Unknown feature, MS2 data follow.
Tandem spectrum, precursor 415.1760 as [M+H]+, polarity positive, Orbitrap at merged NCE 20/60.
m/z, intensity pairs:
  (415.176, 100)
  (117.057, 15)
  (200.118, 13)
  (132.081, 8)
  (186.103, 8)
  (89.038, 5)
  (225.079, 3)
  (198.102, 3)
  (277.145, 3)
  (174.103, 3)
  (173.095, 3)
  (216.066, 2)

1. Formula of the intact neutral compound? C24H22N4O3
2. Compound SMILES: Cc1ccc(-n2ccnc2N2CCN(C(=O)c3cc(=O)c4ccccc4o3)CC2)cc1
